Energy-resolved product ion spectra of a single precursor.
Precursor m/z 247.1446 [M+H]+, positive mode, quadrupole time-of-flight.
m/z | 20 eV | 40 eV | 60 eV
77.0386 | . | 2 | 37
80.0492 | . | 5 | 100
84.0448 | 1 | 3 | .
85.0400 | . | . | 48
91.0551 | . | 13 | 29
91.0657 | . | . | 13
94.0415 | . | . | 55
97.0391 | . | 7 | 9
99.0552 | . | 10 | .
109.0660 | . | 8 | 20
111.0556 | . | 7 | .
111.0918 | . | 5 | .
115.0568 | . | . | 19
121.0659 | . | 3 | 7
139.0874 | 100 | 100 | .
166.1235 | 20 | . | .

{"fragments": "166.1235 C10H16NO+; 139.0874 C7H11N2O+; 115.0568 C9H7+; 109.0660 C7H9O+; 94.0415 C6H6O+; 91.0551 C7H7+; 85.0400 C3H5N2O+; 77.0386 C6H5+", "formula": "C14H18N2O2", "smiles": "C#CCNC(=O)NCC(C)Oc1ccc(C)cc1"}
